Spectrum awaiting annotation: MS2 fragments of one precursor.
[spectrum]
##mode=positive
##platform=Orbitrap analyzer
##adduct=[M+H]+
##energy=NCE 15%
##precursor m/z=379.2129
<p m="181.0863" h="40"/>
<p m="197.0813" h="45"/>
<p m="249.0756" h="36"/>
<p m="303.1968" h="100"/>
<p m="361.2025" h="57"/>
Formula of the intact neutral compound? C21H30O6
Report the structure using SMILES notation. CCCCCCCCCC(=CC1=C(C)C(=O)C(OC)=C(OC)C1=O)C(=O)O
